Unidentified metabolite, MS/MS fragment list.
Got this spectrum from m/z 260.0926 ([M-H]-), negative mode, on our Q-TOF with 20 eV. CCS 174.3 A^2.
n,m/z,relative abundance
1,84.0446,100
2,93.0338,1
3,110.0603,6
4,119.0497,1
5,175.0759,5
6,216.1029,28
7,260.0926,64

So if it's [M-H]-, the molecule itself is 260.0926 + 1.0073 = 261.0999 Da.
Searched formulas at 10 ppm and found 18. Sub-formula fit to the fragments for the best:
C14H15NO4 -0.9 ppm, 100%
C9H16ClN5O2 +2.4 ppm, 100%
C8H16N5O3P +3.1 ppm, 100%
Candidate C14H15NO4 preferred (-0.9 ppm, RDBE 8); candidates such as C9H16ClN5O2 achieve the same coverage only with more heteroatom kinds.
Breaking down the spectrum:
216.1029 C13H14NO2-, loss of carbon dioxide (CO2)
110.0603 C6H8NO-, loss of C8H6O3
84.0446 C4H6NO-, loss of C10H8O3
Pieces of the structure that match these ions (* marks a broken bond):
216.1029 *C1(C(=O)NC2COc3ccccc3C2)CC1
84.0446 *NC(=O)C1(*)CC1
Our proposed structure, O=C(O)C1(C(=O)NC2COc3ccccc3C2)CC1, matches the formula C14H15NO4.
A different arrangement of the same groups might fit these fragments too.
